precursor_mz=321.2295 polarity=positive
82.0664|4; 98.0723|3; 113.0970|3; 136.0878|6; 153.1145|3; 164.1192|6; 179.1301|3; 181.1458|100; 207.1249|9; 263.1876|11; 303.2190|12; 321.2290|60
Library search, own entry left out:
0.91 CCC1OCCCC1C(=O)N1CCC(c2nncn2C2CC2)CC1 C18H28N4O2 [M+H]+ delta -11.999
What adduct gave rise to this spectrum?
[M+H]+
What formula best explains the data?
C17H28N4O2
Groups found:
amide, piperidine
Structural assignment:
CCC1OCCCC1C(=O)N1CCC(c2nncn2CC)CC1
Compound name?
4-(4-ethyl-4H-1,2,4-triazol-3-yl)-1-(2-ethyloxane-3-carbonyl)piperidine
Which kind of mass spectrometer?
Bruker timsTOF Pro 2
CE:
20/40/60 eV combined
Collision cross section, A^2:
174.4
